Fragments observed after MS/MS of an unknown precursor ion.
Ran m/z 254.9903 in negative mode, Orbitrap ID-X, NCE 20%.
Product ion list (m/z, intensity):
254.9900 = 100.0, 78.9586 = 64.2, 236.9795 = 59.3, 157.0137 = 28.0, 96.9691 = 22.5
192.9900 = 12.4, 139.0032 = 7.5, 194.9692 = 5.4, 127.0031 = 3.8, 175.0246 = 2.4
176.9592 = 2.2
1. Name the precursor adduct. [M-H]-
2. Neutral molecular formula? C6H9O9P
3. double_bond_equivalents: 3
4. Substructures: lactone, alcohol, phosphate
5. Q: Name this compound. L-Ascorbic acid 2-phosphate
6. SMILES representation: O=C1OC(C(O)CO)C(O)=C1OP(=O)(O)O
